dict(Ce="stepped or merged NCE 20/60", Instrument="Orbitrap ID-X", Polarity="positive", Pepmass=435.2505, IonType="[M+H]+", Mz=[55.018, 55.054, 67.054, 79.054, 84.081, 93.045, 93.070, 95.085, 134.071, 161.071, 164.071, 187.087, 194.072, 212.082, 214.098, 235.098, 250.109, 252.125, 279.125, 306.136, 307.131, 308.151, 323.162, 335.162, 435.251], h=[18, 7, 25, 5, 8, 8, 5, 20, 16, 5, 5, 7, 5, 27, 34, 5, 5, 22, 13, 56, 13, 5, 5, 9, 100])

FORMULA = C24H30N6O2
FRAGMENTS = 307.131 C16H15N6O+, 306.136 C17H16N5O+, 252.125 C14H14N5+, 214.098 C12H12N3O+, 212.082 C12H10N3O+, 95.085 C7H11+, 67.054 C5H7+, 55.018 C3H3O+
NAME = CDK12-IN-E9
SMILES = c1(NC(=O)C=C)cccc(Nc2cc(N3CCCCC3CCO)nc3c(CC)cnn23)c1
